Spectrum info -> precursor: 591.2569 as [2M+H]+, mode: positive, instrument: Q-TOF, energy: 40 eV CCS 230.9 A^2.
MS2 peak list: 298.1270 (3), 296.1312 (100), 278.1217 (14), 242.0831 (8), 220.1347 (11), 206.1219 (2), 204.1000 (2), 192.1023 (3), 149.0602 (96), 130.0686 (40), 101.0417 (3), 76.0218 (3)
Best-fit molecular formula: C15H21NO3S. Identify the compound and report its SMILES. CCOc1cccc(C(=O)N2CCC(C)S(=O)CC2)c1. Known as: 4-(3-ethoxybenzoyl)-7-methyl-1lambda4,4-thiazepan-1-one.
